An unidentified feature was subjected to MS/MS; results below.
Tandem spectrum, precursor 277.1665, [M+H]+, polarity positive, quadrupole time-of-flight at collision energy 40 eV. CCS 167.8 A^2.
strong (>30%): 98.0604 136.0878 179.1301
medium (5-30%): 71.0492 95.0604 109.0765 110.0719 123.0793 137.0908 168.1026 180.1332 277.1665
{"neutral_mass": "276.1586", "precursor_ion": "C14H21N4O2+", "fragments": "179.1301 C9H15N4+; 168.1026 C9H14NO2+; 136.0878 C7H10N3+; 110.0719 C5H8N3+; 109.0765 C6H9N2+; 98.0604 C5H8NO+; 95.0604 C5H7N2+; 71.0492 C4H7O+", "formula": "C14H20N4O2", "rdbe": "7", "groups": "amide; aniline nitrogen; piperazine; pyrimidine", "smiles": "Cc1nccc(N2CCN(C(=O)C3CCCO3)CC2)n1"}
